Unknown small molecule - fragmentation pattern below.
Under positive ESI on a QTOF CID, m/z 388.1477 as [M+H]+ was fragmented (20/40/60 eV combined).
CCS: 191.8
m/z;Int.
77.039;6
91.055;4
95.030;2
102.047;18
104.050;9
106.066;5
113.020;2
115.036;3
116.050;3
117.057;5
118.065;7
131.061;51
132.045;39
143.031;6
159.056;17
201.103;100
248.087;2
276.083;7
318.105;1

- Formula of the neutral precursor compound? C20H19F2N3O3
- Detected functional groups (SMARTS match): amide, benzene ring, aryl fluoride
- Top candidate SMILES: CCCc1nc(C(NC(=O)COc2ccc(F)cc2F)c2ccccc2)no1
